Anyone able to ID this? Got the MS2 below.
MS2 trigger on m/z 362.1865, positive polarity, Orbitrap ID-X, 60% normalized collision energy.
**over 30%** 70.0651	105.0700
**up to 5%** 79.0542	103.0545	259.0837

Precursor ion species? [M+H]+
Parent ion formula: C22H24N3O2+
Which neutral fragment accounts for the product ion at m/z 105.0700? C14H15N3O2
Characteristic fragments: 70.0651 = pyrrolinium (proline/pyrrolidine immonium)
Which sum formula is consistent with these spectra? C22H23N3O2
What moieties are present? amide; benzene ring; pyrrolidine
Title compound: 1-{2-[3-(3-METHYLPHENYL)-1,2,4-OXADIAZOL-5-YL]PYRROLIDIN-1-YL}-2-PHENYLPROPAN-1-ONE
Elucidated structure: C1CCN(C(=O)C(C)c2ccccc2)C1c1nc(-c2cccc(C)c2)no1
